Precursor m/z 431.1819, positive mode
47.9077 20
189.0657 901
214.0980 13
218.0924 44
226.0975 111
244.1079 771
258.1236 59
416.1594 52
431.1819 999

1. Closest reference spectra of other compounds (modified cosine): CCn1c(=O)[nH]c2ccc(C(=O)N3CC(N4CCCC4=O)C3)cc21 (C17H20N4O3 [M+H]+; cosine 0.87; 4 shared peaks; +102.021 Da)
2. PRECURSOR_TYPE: [M+H]+
3. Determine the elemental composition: C23H22N6O3
4. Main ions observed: 244.1079 C13H14N3O2+, 226.0975 C13H12N3O+, 189.0657 C10H9N2O2+
5. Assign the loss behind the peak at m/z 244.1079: C10H9N3O
6. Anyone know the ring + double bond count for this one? 16
7. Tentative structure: COc1c2ccc(C(=O)N3CC(Cn4nc(-c5cccnc5)ccc4=O)C3)cc2nn1C
8. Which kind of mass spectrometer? Orbitrap ID-X
9. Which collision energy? NCE 20%
